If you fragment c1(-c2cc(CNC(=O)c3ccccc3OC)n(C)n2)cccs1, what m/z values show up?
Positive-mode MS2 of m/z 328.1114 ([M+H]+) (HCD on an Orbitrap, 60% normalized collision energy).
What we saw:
       m/z norm. int. annotation
   95.0491          3     C6H7O+
  109.0105          3
  117.0572          3     C8H7N+
  134.0184          9
  135.0440         41    C8H7O2+
  136.0215         11
  148.0215          6    C8H6NS+
  150.0372          7
  165.0481         11   C8H9N2S+
  177.0481        100   C9H9N2S+
  178.0435          4   C8H8N3S+
  192.0591         11  C9H10N3S+
